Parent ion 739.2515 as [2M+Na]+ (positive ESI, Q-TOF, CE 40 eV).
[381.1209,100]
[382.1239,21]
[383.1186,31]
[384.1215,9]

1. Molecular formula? C17H19ClN6O
